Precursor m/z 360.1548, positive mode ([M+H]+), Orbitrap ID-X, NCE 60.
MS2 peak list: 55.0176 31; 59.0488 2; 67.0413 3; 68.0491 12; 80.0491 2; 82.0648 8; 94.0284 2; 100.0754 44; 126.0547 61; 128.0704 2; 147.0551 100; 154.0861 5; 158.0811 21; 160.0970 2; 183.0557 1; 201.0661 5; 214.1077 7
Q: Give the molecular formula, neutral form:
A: C18H21N3O5
Q: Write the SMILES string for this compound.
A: COC(=O)C1CC(OC)CN1C(=O)CCn1cnc2ccccc2c1=O
